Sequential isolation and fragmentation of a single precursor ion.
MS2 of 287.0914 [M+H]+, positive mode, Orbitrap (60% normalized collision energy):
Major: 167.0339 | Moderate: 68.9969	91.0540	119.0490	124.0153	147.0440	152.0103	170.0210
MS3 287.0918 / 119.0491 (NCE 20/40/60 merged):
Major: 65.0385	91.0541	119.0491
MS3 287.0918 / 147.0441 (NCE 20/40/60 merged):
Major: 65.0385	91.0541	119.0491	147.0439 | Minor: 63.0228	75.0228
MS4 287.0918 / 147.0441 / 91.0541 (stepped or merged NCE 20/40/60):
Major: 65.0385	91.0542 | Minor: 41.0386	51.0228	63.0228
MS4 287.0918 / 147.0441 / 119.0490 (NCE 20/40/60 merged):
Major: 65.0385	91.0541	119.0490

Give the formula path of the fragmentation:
C16H15O5+, minus C8H8O4 gives C8H7O+
C16H15O5+, minus C7H8O3 gives C9H7O2+, minus C2O2 gives C7H7+
C16H15O5+, minus C7H8O3 gives C9H7O2+, minus CO gives C8H7O+
1. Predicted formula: C16H14O5
2. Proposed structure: COc1cc(O)cc(O)c1C(=O)C=Cc1ccc(O)cc1
3. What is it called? Helichrysetin
